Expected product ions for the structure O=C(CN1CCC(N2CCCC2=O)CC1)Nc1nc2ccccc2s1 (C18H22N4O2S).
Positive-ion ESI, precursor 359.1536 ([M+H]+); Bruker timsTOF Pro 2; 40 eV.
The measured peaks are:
Strong (above 30% of base peak)	138.0922 [C8H12NO+], 181.1342 [C10H17N2O+]
Medium (5-30%)	96.0819 [C6H10N+]
Weak (below 5%)	98.0974 [C6H12N+], 110.0973 [C7H12N+], 124.0766 [C7H10NO+], 151.0331 [C7H7N2S+], 152.1075 [C9H14NO+]
Ion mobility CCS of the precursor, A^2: 185.2
